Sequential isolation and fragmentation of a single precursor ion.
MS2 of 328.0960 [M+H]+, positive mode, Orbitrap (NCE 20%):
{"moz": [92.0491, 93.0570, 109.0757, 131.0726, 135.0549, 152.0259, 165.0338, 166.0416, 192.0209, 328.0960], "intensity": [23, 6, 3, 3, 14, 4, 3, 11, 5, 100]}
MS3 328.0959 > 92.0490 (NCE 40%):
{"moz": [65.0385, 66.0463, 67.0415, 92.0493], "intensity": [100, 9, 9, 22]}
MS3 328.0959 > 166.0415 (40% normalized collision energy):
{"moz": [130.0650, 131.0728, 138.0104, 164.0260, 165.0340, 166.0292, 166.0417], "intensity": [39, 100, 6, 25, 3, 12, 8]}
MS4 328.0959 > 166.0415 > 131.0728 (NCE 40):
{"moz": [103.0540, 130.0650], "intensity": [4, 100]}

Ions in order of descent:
C16H15ClN5O+ -(C10H9ClN4O)-> C6H6N+
- Determine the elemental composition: C16H14ClN5O
- Structure, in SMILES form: Cc1c(C(=O)NCc2cccnc2)nnn1-c1cccc(Cl)c1
